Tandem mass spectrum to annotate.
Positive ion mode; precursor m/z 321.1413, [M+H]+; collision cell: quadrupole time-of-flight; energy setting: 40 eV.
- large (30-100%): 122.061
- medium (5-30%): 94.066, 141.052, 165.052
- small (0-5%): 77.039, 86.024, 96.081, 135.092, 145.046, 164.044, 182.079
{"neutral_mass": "320.1336", "precursor_ion": "C17H19F2N2O2+", "fragments": "165.052 C10H7F2+; 141.052 C8H7F2+", "formula": "C17H18F2N2O2", "rdbe": "9", "groups": "amide, alcohol, benzene ring, pyrrolidine, aryl fluoride", "smiles": "Cc1cc(C)c(C(=O)N2CC(O)CC2c2ccc(F)c(F)c2)[nH]1"}
